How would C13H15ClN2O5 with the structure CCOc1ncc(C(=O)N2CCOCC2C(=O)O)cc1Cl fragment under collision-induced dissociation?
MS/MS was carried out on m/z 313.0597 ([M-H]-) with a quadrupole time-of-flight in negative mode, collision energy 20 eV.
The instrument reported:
127.991:3 156.022:21 200.012:100 269.069:10 313.060:5
